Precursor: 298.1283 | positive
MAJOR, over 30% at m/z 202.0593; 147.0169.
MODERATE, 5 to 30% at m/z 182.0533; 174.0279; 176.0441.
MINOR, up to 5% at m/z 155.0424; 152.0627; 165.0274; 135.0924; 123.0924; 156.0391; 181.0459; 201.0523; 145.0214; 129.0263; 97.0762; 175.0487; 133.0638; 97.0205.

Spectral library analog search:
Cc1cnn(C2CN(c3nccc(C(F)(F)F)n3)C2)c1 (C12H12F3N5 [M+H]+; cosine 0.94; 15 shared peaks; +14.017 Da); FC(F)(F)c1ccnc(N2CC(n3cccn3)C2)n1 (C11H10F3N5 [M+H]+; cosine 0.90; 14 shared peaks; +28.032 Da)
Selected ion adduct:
[M+H]+
What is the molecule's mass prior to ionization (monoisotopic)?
297.1201
Formulas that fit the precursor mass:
C13H14F3N5 (+3.0 ppm), C15H23NOS2 (-3.6 ppm), C7H16F5N5O2 (-4.7 ppm), C10H18F3N5S (-8.3 ppm); 25 CHNOPSFCl formulas within 10 ppm
Empirical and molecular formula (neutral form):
C13H14F3N5
Fragmentation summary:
202.0593 C8H7F3N3+, 182.0533 C8H6F2N3+, 147.0169 C5H2F3N2+
Identify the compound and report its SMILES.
Cc1cc(C)n(C2CN(c3nccc(C(F)(F)F)n3)C2)n1
Instrument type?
Bruker timsTOF Pro 2
Collision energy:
40 eV
Collision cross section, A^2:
167.6
